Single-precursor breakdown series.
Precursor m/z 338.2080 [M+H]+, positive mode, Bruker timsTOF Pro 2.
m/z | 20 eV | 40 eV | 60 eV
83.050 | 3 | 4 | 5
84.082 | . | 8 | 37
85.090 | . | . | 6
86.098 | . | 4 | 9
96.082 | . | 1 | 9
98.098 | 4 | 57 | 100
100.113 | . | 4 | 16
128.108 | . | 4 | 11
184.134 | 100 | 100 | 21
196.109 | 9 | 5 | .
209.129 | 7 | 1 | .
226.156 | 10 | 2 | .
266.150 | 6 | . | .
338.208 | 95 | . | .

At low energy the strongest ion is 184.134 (C10H18NO2+), but at high energy 98.098 (C6H12N+) outgrows it.
FORMULA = C17H27N3O4
SMILES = C1(c2nc(CN3CC(C)(C)OC4(CCOC4)C3)no2)CCOCC1
NAME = 7,7-dimethyl-9-{[5-(oxan-4-yl)-1,2,4-oxadiazol-3-yl]methyl}-2,6-dioxa-9-azaspiro[4.5]decane
